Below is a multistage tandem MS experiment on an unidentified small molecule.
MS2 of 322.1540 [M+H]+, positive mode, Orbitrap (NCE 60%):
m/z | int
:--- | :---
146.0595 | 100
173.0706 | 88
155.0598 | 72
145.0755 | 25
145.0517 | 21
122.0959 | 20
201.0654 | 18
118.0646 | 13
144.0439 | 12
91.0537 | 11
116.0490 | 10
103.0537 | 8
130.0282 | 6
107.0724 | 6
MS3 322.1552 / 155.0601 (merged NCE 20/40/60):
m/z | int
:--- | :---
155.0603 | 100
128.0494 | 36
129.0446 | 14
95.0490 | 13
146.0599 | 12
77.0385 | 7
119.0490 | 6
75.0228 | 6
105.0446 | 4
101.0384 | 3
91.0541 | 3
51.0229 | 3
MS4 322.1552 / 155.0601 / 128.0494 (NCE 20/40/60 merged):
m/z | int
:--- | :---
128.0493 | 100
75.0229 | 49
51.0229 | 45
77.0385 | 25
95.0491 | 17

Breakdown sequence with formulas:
C19H20N3O2+, minus C9H13NO2 gives C10H7N2+, minus CHN gives C9H6N+
- Molecular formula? C19H19N3O2
- Putative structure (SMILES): Cc1ccc(NC(=O)Cc2nn(C)c(=O)c3ccccc23)c(C)c1
- Chemical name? N-(2,4-dimethylphenyl)-2-(3-methyl-4-oxo-3,4-dihydrophthalazin-1-yl)acetamide
